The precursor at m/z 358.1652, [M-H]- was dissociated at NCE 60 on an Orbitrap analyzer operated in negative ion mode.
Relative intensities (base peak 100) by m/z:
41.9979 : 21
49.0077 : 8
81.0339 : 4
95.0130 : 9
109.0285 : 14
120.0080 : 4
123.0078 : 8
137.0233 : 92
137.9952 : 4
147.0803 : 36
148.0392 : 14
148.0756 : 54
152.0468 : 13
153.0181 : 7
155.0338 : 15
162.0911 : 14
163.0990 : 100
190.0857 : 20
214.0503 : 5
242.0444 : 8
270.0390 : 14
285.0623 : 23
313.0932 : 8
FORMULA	C20H25NO5
FRAGMENTS	190.0857 C11H12NO2-; 162.0911 C10H12NO-; 152.0468 C8H8O3-; 148.0756 C9H10NO-; 148.0392 C8H6NO2-; 147.0803 C10H11O-; 41.9979 CNO-
SMILES	COc1cc(C(=O)Nc2cc(C)c(O)cc2C(C)C)cc(OC)c1OC
NAME	N-(4-Hydroxy-2-isopropyl-5-methylphenyl)-3,4,5-trimethoxybenzamide
